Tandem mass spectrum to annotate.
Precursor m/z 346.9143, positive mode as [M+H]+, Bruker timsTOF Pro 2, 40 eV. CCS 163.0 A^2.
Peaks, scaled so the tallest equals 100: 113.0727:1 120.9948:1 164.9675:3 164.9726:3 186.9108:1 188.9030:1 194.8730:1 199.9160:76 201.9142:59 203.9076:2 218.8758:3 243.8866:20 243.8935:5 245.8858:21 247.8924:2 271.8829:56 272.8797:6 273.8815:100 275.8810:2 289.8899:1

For [M+H]+ the neutral molecule weighs 346.9143 - 1.0073 = 345.9070.
The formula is C10H7BrN2O3S2 (-3.2 ppm, RDBE 8).
Explained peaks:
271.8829 C8H3BrNOS2+, loss of C2H5NO2
243.8866 C7H3BrNS2+, loss of C3H5NO3
What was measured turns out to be NC(=O)COC(=O)c1csc(-c2cc(Br)cs2)n1, i.e. C10H7BrN2O3S2.
